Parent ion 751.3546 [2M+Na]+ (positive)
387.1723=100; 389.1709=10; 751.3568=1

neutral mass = 364.1821
formula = C19H28N2O3S
instrument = Bruker timsTOF Pro 2
collision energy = stepped 20/40/60 eV
ccs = 265.5
